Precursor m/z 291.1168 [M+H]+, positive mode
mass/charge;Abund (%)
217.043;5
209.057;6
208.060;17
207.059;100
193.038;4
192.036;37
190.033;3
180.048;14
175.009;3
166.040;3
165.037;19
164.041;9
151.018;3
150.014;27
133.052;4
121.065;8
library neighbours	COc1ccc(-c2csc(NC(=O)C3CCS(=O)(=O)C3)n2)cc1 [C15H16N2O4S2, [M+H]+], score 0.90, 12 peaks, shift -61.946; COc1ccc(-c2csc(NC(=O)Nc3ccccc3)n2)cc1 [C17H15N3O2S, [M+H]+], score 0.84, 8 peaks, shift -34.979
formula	C15H18N2O2S
fragments	217.043 C11H9N2OS+; 207.059 C10H11N2OS+; 192.036 C9H8N2OS+; 175.009 C9H5NOS+; 164.041 C8H8N2S+
groups	amide, methoxy, benzene ring, thiazole
smiles	COc1ccc(-c2csc(NC(=O)C(C)(C)C)n2)cc1
instrument	Bruker timsTOF Pro 2
collision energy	40 eV
ccs	172.8
